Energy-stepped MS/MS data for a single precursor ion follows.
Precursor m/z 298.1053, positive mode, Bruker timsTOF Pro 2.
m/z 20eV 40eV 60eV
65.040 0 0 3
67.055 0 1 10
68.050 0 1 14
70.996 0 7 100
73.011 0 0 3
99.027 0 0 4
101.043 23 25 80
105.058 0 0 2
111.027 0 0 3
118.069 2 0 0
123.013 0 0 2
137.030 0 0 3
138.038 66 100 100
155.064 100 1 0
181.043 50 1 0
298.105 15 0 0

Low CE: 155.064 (C7H11N2S+) most intense. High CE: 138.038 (C7H8NS+) most intense.
Identify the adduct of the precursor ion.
[M+H]+
Assign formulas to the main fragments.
181.043 C8H9N2OS+, 155.064 C7H11N2S+, 138.038 C7H8NS+, 101.043 C5H9S+, 70.996 C3H3S+, 68.050 C4H6N+
Molecular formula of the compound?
C13H19N3OS2
Compound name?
3-[(2-cyclopropyl-1,3-thiazol-4-yl)methyl]-1-(thian-3-yl)urea
In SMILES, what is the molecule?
C1CCSCC1NC(=O)NCc1csc(C2CC2)n1
